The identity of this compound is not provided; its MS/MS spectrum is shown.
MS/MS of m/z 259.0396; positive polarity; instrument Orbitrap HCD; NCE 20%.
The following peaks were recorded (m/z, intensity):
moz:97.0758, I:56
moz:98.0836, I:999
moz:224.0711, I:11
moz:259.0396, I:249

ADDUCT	[M+H]+
NEUTRAL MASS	258.0327
PRECURSOR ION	C11H13Cl2N2O+
FRAGMENTS	98.0836 C5H10N2+, 97.0758 C5H9N2+
FORMULA	C11H12Cl2N2O
RDBE	6
CLASS	Halobenzenes
GROUPS	benzene ring; aryl chloride
SMILES	CC(Oc1c(Cl)cccc1Cl)C1=NCCN1
NAME	Lofexidine
